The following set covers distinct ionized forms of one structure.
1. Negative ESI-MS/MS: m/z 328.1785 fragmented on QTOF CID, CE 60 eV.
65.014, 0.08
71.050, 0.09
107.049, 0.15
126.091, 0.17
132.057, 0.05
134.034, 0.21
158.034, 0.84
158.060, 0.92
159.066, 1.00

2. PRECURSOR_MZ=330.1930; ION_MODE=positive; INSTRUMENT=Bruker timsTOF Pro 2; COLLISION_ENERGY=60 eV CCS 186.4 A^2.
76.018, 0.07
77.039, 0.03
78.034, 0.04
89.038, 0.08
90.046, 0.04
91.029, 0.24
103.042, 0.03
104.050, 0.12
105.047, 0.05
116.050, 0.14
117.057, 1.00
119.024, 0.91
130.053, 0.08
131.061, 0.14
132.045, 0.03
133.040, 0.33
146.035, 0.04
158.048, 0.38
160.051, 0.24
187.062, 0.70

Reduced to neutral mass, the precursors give 329.1858 from 328.1785 as [M-H]-; 329.1857 from 330.1930 as [M+H]+.
Formula	C17H23N5O2
Fragments	from the [M+H]+ precursor, 187.062 C9H7N4O+, 160.051 C8H6N3O+, 133.040 C7H5N2O+, 119.024 C6H3N2O+, 117.057 C8H7N+
Smiles	CC1(C)CN(C(=O)Nc2ccc(-n3cccn3)nc2)CC(C)(C)O1
